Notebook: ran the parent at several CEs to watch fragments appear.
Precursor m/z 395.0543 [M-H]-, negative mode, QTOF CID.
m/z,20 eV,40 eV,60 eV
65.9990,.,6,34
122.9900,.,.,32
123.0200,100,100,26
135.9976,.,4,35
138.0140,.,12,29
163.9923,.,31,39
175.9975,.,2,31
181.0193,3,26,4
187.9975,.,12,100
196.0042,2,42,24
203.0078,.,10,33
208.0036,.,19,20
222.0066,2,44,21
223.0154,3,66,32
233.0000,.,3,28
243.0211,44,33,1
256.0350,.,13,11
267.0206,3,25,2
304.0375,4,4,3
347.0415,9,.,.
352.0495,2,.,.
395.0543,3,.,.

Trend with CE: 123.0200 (C5H3N2O2-) dominant early, 187.9975 (C10H3FNS-) dominant late.
Fragments	243.0211 C10H6F3N2S-; 208.0036 C10H4F2NS-; 196.0042 C9H4F2NS-; 187.9975 C10H3FNS-; 123.0200 C5H3N2O2-
Formula	C15H11F3N6O2S
Smiles	Cc1sc(NC(=O)c2cn(CC(N)=O)nn2)nc1-c1c(F)cc(F)cc1F
